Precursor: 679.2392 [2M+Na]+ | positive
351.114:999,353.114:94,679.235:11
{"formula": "C18H20N2O2S", "precursor_ion": "C36H40N4NaO4S2+", "instrument": "Bruker timsTOF Pro 2", "collision_energy": "20 eV", "ccs": "249.3"}
